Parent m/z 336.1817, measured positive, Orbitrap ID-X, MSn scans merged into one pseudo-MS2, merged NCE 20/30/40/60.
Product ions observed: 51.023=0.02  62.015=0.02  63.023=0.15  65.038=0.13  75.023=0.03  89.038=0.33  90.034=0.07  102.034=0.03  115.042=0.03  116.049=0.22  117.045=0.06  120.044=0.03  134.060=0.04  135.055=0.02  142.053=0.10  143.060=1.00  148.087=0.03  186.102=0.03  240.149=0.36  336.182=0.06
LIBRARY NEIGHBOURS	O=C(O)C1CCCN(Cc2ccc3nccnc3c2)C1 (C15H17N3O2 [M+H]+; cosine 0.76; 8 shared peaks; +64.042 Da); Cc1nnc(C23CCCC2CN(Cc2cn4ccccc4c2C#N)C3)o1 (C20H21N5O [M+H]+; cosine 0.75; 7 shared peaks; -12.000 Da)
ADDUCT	[M+H]+
FORMULA	C19H21N5O
FRAGMENTS	240.149 C15H18N3+, 143.060 C9H7N2+, 142.053 C9H6N2+, 65.038 C5H5+, 63.023 C5H3+
RDBE	12
SMILES	c1nccnc1OCC1CCCN(Cc2ccc3nccnc3c2)C1
